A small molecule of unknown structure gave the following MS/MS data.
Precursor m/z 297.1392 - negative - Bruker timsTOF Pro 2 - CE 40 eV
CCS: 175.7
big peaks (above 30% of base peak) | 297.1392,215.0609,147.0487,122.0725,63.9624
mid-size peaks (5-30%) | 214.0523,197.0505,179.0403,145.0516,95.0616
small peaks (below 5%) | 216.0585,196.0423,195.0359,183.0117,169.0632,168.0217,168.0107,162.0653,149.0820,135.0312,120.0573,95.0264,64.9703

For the [M-H]- case the neutral comes to 297.1392 + 1.0073 = 298.1465 Da.
Searched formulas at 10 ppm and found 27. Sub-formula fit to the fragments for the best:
C11H16F2N8 -0.4 ppm, 79%
C13H22N4O2S +0.4 ppm, 97%
C11H24FN2O4P +2.4 ppm, 83%
C11H27N2O3PS -5.1 ppm, 91%
Peak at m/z 149.0820: consistent with C7H9N4- from C13H22N4O2S, impossible for C11H27N2O3PS.
Most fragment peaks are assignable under C13H22N4O2S, so it is kept (+0.4 ppm, RDBE 5).
Sub-formulas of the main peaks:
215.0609 C7H11N4O2S-, loss of C6H10
214.0523 C7H10N4O2S-, loss of C6H11
197.0505 C7H9N4OS-, loss of C6H12O
195.0359 C7H7N4OS-, loss of C6H14O
179.0403 C7H7N4S-, loss of C6H14O2
147.0487 C6H11O2S-, loss of C7H10N4
122.0725 C6H8N3-, loss of C7H13NO2S
64.9703 HO2S-, loss of C13H20N4
63.9624 O2S-, loss of C13H21N4
Q: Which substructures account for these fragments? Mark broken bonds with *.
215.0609 *S(=O)(=O)NCc1nnc2n1CCCC2
214.0523 *S(=O)(=O)NCc1nnc2n1CCCC2
147.0487 *S(=O)(=O)CC1CCCC1
122.0725 *c1nnc2n1CCCC2
Pretty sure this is 1-cyclopentyl-N-({5H,6H,7H,8H-[1,2,4]triazolo[4,3-a]pyridin-3-yl}methyl)methanesulfonamide, C13H22N4O2S, SMILES O=S(=O)(CC1CCCC1)NCc1nnc2n1CCCC2.
